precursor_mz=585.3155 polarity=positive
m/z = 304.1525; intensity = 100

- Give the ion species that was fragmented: [2M+Na]+
- Uncharged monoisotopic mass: 281.1627
- State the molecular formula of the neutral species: C15H23NO4
- Which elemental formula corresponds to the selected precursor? C30H46N2NaO8+
- For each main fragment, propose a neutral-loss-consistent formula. 304.1525 C15H23NNaO4+
- Total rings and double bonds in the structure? 5
- Which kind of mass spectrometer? Bruker timsTOF Pro 2
- CE: 40 eV
- Collision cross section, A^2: 249.9
